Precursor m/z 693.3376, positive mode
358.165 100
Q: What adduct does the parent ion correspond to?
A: [2M+Na]+
Q: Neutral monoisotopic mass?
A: 335.1746
Q: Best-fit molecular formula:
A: C19H21N5O
Q: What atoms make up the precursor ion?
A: C38H42N10NaO2+
Q: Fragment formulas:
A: 358.165 C19H21N5NaO+
Q: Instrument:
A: Bruker timsTOF Pro 2
Q: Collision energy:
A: 40 eV
Q: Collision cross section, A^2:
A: 258.2
